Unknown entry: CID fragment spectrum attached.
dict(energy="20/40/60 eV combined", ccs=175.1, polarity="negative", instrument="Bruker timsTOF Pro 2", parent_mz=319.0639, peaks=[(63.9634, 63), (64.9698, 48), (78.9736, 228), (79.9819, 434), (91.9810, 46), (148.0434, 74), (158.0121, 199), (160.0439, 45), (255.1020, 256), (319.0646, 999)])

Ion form [M-H]-; neutral M computed as 319.0639 + 1.0073 = 320.0712.
82 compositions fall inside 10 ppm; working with C11H17ClN4O3S (+0.6 ppm; RDBE 5).
Diagnostic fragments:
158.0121 C5H5ClN3O-, loss of C6H11NO2S
148.0434 C5H10NO2S-, loss of C6H6ClN3O
91.9810 CH2NO2S-, loss of C10H14ClN3O
79.9819 H2NO2S-, loss of C11H14ClN3O
78.9736 HNO2S-, loss of C11H15ClN3O
64.9698 HO2S-, loss of C11H15ClN4O
63.9634 O2S-, loss of C11H16ClN4O
Portions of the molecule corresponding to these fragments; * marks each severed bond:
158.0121 *N(*)c1nc(OC)ncc1Cl
91.9810 *CS(N)(=O)=O
79.9819 *S(N)(=O)=O
78.9736 *S(N)(=O)=O
Identification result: rac-[(3R,4R)-1-(5-chloro-2-methoxypyrimidin-4-yl)-4-methylpyrrolidin-3-yl]methanesulfonamide (C11H17ClN4O3S) with SMILES COc1ncc(Cl)c(N2CC(C)C(CS(N)(=O)=O)C2)n1.
